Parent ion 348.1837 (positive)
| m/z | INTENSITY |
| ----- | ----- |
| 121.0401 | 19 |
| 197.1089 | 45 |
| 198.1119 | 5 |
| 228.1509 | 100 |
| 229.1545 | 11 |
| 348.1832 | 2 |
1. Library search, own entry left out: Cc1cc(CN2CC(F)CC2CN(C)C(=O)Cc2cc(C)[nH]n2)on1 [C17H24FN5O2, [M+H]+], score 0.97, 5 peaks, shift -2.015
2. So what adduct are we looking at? [M+H]+
3. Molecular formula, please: C17H22FN5O2
4. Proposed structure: Cc1cc(CN2CC(F)CC2CN(C)C(=O)Nc2cccnc2)on1
5. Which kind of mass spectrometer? Bruker timsTOF Pro 2
6. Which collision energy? 20 eV
7. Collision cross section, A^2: 177.2
